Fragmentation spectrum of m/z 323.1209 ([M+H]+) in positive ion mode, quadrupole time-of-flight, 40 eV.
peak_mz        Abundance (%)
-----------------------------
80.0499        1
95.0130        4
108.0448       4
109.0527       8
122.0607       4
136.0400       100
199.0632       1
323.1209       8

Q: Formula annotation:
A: C16H16F2N2O3
Q: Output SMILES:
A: Cc1ccc(NC(=O)c2ccc(=O)n(C)c2)cc1OCC(F)F
